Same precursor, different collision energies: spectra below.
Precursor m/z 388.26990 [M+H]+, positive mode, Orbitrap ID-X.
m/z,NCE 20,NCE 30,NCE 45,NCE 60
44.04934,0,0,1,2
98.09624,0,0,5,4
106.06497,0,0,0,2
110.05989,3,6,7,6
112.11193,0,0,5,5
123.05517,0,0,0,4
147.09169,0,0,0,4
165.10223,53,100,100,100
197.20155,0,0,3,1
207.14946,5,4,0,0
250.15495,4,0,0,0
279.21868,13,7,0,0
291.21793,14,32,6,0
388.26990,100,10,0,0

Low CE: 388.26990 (C21H34N5O2+) most intense. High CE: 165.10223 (C9H13N2O+) most intense.
Formula: C21H33N5O2
Smiles: Cc1nc(CN2CCC(CNC(=O)c3cn(C)nc3C(C)(C)C)CC2)oc1C
